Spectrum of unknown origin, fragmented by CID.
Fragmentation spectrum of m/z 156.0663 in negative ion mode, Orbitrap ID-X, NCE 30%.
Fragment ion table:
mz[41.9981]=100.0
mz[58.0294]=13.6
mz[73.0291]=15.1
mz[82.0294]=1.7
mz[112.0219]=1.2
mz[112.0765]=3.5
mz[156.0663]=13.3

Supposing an [M-H]- ion, M works out to 156.0663 + 1.0073 = 157.0736 Da.
A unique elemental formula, C7H11NO3, is obtained at 5 ppm (-2.0 ppm; RDBE 3).
Can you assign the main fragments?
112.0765 C6H10NO-, loss of carbon dioxide (CO2)
73.0291 C3H5O2-, loss of C4H5NO
58.0294 C2H4NO-, loss of C5H6O2
41.9981 CNO-, loss of C6H10O2; cyanate
Substructure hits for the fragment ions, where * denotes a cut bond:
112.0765 *C(C)C1CCC(=O)N1
73.0291 *C(C)C(=O)O
58.0294 *CC(=O)N*
Structure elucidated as CC(C(=O)O)C1CCC(=O)N1; its formula is C7H11NO3.
